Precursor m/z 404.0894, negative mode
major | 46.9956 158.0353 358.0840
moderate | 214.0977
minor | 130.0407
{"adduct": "[M+HCOO]-", "formula": "C15H16F3N3O2S", "neutral_losses": "CH2O2 (formic acid from the adduct) to 358.0840", "smiles": "FC(F)(F)c1nc(-c2ccc(NC(=O)C(C)(C)CSC)cc2)no1", "instrument": "Orbitrap ID-X", "collision_energy": "merged NCE 15/20/60"}
